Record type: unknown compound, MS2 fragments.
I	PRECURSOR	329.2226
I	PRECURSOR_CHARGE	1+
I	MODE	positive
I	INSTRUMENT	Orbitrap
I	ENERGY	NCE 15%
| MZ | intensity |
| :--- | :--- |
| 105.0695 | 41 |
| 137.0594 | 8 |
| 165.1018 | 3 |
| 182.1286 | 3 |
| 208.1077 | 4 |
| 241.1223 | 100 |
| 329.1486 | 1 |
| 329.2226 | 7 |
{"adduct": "[M+H]+", "formula": "C20H28N2O2", "groups": "methoxy; secondary amine; tertiary amine; benzene ring", "smiles": "COc1cc(CNCCN(C)C)ccc1OCCc1ccccc1"}
